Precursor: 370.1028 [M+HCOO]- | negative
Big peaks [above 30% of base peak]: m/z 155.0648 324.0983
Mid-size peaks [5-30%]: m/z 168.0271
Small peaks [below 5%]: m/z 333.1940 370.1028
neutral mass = 325.1060
formula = C15H17F2N3OS
rdbe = 8
smiles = CCc1nc(C(C)NC(=O)NCc2cc(F)cc(F)c2)cs1
instrument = Bruker timsTOF Pro 2
collision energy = 20 eV
ccs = 190.4
